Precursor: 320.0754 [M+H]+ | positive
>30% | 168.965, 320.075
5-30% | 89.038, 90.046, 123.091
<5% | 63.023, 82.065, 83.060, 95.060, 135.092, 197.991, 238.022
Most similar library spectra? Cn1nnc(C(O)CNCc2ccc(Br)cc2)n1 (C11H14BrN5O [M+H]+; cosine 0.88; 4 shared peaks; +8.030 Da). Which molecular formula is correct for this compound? C15H18BrN3. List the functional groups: tertiary amine, benzene ring, imidazole, aryl bromide. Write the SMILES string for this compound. Cc1nccn1CC1CN(Cc2ccccc2Br)C1. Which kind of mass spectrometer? Orbitrap ID-X, MSn scans merged into one pseudo-MS2. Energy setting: NCE 15/20/40/45/60 merged.
